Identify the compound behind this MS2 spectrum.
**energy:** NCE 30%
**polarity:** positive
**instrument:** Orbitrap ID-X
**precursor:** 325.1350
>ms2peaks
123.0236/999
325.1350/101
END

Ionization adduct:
[M+H]+
Q: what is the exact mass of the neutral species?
324.1274
Q: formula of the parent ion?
C19H18FN2O2+
Key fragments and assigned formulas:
123.0236 C7H4FO+
Note: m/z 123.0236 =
C7H4FO+
Give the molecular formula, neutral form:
C19H17FN2O2
What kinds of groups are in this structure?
amide, benzene ring, piperidine, aryl fluoride
Proposed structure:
c1cc(C(=O)N2CCC(c3nc4ccccc4o3)CC2)ccc1F
